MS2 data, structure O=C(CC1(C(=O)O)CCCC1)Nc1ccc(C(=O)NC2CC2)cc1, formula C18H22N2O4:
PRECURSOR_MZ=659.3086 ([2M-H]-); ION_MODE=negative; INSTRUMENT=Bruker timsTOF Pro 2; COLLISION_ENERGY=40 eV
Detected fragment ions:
large (over 30%): m/z 329.150 [C18H21N2O4-]	175.087 [C10H11N2O-]
medium (5 to 30%): m/z 153.056 [C8H9O3-]
small (up to 5%): m/z 311.140 [C18H19N2O3-]
